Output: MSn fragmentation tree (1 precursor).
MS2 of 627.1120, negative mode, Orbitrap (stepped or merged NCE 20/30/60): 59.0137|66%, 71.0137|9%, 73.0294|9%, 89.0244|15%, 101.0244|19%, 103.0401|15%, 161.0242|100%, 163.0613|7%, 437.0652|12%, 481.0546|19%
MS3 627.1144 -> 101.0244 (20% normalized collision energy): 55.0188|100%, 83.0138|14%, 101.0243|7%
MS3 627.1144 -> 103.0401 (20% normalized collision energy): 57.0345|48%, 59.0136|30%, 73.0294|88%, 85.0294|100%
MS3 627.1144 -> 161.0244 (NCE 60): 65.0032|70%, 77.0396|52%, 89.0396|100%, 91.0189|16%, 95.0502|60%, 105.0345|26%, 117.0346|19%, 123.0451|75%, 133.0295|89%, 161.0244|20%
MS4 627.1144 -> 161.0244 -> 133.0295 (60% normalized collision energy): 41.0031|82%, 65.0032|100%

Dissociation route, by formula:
C33H23O13- -(C29H18O10)-> C4H5O3-
C33H23O13- -(C29H16O10)-> C4H7O3-
C33H23O13- -(C24H18O10)-> C9H5O3- -(CO)-> C8H5O2-
Question: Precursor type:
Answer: [M-H]-
Question: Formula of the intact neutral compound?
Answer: C33H24O13
Question: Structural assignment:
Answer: CC1OC(Oc2ccc3ccc(=O)oc3c2-c2c(O)ccc3cc(Oc4ccc5ccc(=O)oc5c4)c(=O)oc23)C(O)C(O)C1O
Question: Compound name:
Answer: Edgeworoside A
